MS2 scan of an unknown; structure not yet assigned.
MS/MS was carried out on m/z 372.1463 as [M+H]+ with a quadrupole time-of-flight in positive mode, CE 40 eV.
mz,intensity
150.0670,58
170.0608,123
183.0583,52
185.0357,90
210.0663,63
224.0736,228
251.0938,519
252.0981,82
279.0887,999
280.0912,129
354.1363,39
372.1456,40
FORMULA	C21H17N5O2
GROUPS	amide, benzene ring, pyridine
SMILES	Cc1nc2ccc(NC(=O)c3cccc(C(=O)Nc4ccccc4)c3)cn2n1
